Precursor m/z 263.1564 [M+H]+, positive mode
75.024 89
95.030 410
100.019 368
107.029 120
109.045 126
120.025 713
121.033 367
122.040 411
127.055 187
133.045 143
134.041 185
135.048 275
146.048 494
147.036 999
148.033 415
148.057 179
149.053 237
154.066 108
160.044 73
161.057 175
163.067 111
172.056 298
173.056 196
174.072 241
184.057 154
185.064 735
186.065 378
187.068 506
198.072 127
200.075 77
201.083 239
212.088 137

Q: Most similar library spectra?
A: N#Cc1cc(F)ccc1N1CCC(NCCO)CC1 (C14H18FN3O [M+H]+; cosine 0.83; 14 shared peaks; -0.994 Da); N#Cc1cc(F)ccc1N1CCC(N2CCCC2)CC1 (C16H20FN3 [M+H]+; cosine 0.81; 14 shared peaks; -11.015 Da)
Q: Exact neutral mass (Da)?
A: 262.1481
Q: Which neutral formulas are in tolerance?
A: C17H23Cl (+1.1 ppm), C15H19FN2O (+3.7 ppm), C15H22N2S (-4.8 ppm), C12H23FN2OS (-9.1 ppm), C8H16F2N8 (+9.6 ppm); 10 CHNOPSFCl formulas within 10 ppm
Q: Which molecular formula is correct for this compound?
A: C15H19FN2O
Q: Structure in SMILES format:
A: CC(C)C1(CO)CCN(c2ccc(F)cc2C#N)C1
Q: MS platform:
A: Bruker timsTOF Pro 2
Q: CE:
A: 60 eV
